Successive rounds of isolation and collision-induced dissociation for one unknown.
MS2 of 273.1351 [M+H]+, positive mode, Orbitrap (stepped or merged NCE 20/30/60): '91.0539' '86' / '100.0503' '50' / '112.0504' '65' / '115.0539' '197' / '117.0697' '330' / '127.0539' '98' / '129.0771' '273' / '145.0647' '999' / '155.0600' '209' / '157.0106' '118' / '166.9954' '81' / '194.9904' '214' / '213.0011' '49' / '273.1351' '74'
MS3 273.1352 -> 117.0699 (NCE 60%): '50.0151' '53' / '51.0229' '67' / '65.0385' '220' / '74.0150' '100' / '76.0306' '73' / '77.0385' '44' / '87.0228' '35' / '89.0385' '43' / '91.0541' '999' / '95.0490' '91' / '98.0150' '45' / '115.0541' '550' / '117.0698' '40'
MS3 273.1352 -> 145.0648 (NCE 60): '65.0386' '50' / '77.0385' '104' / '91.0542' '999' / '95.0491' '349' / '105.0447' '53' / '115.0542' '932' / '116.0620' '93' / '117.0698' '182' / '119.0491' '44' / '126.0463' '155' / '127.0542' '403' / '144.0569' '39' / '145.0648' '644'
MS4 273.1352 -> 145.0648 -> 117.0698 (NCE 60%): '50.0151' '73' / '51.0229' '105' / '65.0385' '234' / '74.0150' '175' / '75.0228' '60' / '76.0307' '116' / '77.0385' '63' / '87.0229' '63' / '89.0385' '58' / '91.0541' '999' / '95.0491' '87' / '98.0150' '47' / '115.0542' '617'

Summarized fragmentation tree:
C14H17N4O2+ -(C5H8N4O2)-> C9H9+
C14H17N4O2+ -(C4H8N4O)-> C10H9O+ -(CO)-> C9H9+
Formula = C14H16N4O2
Smiles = O=C(NCCc1n[nH]c(=O)[nH]1)C1CC1c1ccccc1
